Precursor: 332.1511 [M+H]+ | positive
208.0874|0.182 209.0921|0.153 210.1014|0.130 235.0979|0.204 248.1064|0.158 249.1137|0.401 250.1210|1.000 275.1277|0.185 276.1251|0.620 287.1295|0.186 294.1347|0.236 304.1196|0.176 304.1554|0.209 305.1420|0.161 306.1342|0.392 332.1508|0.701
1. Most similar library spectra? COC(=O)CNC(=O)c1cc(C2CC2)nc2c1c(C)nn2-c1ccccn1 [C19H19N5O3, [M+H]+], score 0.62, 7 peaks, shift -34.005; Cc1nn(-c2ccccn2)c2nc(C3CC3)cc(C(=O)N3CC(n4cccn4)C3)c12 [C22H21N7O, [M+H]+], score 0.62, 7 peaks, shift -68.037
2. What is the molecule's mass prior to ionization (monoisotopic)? 331.1433
3. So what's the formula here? C19H17N5O
4. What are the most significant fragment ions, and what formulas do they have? 306.1342 C17H16N5O+; 304.1554 C18H18N5+; 294.1347 C16H16N5O+; 276.1251 C16H14N5+; 249.1137 C15H13N4+
5. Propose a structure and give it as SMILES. C#CCNC(=O)c1cc(C2CC2)nc2c1c(C)nn2-c1ccccn1
6. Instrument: Bruker timsTOF Pro 2
7. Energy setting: 40 eV
8. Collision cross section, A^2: 181.6
